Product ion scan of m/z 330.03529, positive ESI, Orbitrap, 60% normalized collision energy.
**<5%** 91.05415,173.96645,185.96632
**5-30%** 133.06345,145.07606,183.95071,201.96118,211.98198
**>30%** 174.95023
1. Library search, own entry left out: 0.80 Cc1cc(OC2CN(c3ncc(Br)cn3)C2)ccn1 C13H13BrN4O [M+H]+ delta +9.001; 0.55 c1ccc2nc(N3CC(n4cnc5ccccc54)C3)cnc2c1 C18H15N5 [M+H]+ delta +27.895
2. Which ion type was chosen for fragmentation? [M+H]+
3. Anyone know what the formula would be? C14H12BrN5
4. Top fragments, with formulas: 211.98198 C7H7BrN3+; 183.95071 C5H3BrN3+; 145.07606 C9H9N2+
5. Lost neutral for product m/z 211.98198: C7H6N2
6. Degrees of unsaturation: 11
7. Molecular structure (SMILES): c1nc(N2CC(n3cnc4ccccc43)C2)ncc1Br
